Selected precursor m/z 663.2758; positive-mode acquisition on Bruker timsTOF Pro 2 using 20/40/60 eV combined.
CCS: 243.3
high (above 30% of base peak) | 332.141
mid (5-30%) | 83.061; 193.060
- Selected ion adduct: [2M+H]+
- Based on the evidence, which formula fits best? C17H18FN3O3
- Candidate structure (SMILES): Cn1ccnc1C1C(C(=O)O)CC(=O)N1CCc1ccccc1F
